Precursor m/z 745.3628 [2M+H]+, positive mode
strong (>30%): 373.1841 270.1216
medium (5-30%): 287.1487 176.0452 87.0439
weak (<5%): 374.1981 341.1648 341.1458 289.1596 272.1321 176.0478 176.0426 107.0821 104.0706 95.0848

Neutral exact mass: 372.1773. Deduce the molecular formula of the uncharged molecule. C17H23F3N4O2. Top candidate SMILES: COCCC(=O)NC1CCC2CN(c3nccc(C(F)(F)F)n3)CC2C1. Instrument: Bruker timsTOF Pro 2. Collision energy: 60 eV. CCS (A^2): 258.7.
